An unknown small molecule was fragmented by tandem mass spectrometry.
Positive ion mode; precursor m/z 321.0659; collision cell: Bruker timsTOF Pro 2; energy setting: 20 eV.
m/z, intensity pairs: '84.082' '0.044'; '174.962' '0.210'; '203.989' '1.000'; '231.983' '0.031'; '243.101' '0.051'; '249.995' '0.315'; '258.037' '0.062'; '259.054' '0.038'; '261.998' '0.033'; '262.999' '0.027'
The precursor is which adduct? [M+NH4]+. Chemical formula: C12H14ClNO4S. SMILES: O=C(O)CN(CC1CC1)S(=O)(=O)c1cccc(Cl)c1.
